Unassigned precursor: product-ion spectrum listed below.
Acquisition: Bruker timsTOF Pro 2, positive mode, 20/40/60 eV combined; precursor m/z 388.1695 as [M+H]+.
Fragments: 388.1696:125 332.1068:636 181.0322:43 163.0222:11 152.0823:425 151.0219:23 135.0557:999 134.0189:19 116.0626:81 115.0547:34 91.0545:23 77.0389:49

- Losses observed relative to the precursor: C4H8 (butene) to 332.1068
- Formula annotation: C20H25N3O3S
- Molecular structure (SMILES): CC(C)(C)n1nc(C(=O)NC2CCS(=O)(=O)c3ccccc32)cc1C1CC1
